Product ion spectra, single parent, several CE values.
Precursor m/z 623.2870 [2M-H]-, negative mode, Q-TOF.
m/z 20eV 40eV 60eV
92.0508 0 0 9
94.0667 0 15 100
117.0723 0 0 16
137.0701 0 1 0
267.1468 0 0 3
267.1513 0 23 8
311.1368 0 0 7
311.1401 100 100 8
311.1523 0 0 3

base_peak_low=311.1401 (C18H19N2O3-); base_peak_high=94.0667 (C6H8N-)
Annotated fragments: 311.1401 C18H19N2O3-, 267.1513 C17H19N2O-, 117.0723 C9H9-, 94.0667 C6H8N-. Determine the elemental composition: C18H20N2O3. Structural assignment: N#CC1(C(=O)N2CC(C(=O)O)C(c3ccccc3)C2)CCCC1.
